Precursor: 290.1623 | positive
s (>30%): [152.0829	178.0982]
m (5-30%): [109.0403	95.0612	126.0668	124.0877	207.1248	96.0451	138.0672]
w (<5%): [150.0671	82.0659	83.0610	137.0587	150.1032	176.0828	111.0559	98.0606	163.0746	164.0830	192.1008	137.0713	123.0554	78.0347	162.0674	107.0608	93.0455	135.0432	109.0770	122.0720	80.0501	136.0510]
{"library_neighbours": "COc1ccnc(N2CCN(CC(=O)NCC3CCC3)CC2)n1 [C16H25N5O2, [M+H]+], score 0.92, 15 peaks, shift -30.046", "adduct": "[M+H]+", "candidate_formulas": "C9H22F3N5S (+0.8 ppm), C14H19N5O2 (+4.0 ppm), C13H23NO6 (+8.6 ppm), C11H20F5N3 (-9.4 ppm); 15 CHNOPSFCl formulas within 10 ppm", "formula": "C14H19N5O2", "fragments": "178.0982 C9H12N3O+, 152.0829 C7H10N3O+, 126.0668 C5H8N3O+, 109.0403 C5H5N2O+, 95.0612 C5H7N2+", "groups": "methoxy, tertiary amine, piperazine, pyrimidine", "smiles": "COc1ccnc(N2CCN(Cc3cc(C)on3)CC2)n1", "instrument": "Bruker timsTOF Pro 2", "collision_energy": "40 eV", "ccs": "168.6"}
